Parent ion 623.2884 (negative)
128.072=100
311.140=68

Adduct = [2M-H]-
Formula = C18H20N2O3
Groups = carboxylic acid, urea, benzene ring, pyrrolidine
Smiles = CC1(C(=O)O)CCN(C(=O)NCc2ccc3ccccc3c2)C1
Name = 3-methyl-1-{[(naphthalen-2-yl)methyl]carbamoyl}pyrrolidine-3-carboxylic acid
Instrument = Bruker timsTOF Pro 2
Collision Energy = 20/40/60 eV combined
Ccs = 239.6
